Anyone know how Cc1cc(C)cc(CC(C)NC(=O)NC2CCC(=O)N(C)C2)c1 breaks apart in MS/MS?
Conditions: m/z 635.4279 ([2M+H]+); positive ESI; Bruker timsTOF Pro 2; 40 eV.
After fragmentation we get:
high	129.1028 [C6H13N2O+]	318.2173 [C18H28N3O2+]
mid	112.0762 [C6H10NO+]	147.1168 [C11H15+]
low	155.0818 [C7H11N2O2+]	164.1429 [C11H18N+]
Ion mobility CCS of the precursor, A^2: 249.3
